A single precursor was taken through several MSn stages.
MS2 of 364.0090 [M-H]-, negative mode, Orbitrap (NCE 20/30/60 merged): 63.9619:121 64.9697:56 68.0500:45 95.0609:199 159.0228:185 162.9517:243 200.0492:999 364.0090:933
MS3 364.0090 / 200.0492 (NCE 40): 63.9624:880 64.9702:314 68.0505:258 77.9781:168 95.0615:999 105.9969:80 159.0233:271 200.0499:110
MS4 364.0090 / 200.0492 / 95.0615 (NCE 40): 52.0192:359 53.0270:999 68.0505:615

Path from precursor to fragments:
C13H13Cl2FN3O2S-, minus C6H3Cl2F gives C7H10N3O2S-, minus C2H3NO2S gives C5H7N2-
{"formula": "C13H14Cl2FN3O2S", "smiles": "Cc1cnn(C)c1S(=O)(=O)NC(C)c1cc(F)c(Cl)cc1Cl"}
